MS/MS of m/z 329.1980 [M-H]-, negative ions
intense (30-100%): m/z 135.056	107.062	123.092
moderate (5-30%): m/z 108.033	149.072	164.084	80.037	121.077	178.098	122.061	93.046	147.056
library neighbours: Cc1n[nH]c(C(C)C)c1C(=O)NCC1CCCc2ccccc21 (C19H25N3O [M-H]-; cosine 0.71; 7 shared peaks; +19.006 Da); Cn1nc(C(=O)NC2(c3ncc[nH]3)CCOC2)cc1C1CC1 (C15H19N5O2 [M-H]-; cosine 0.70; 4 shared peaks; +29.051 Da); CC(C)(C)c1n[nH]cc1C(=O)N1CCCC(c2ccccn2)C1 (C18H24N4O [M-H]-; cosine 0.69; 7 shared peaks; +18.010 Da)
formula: C18H26N4O2
smiles: COc1c(C)cnc(CN(C)C(=O)c2c[nH]nc2C(C)(C)C)c1C
instrument: Bruker timsTOF Pro 2
collision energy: 60 eV
ccs: 182.2
